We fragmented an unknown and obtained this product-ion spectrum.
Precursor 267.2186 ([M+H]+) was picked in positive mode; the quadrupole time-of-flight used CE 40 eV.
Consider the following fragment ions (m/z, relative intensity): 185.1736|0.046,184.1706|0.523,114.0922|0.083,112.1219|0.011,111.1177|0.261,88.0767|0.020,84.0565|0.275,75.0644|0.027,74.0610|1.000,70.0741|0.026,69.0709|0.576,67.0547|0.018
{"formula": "C14H26N4O", "smiles": "CCC1CCC(N(CCO)Cc2ncnn2C)CC1"}
